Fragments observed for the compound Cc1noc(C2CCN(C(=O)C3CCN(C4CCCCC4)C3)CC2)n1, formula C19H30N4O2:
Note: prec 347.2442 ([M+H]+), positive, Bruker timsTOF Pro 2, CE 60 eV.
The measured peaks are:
strong (>30%): 168.114 236.140 180.139 98.061 112.076 84.081
medium (5-30%): 83.024 70.066 110.097 82.066 180.102 152.108 180.114 137.071 83.086 151.087 80.050 94.066 110.061 96.081
Ion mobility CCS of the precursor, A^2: 191.9
